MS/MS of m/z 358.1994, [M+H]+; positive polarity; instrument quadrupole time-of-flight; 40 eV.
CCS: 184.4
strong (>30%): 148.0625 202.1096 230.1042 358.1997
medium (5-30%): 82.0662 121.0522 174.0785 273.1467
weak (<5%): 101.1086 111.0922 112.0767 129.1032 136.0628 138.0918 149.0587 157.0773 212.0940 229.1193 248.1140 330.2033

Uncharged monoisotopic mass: 357.1913. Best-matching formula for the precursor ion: C17H24N7O2+. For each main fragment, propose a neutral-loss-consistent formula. 230.1042 C11H12N5O+; 202.1096 C10H12N5+; 174.0785 C8H8N5+; 148.0625 C6H6N5+; 82.0662 C5H8N+. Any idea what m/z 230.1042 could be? C11H12N5O+. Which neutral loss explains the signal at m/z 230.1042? C6H12N2O. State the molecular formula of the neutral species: C17H23N7O2. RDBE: 10. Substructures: amide; lactam; aniline nitrogen; piperidine; piperazine. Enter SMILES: CCC1C(=O)NCCN1C(=O)C1CCN(c2ccc3nncn3n2)CC1.
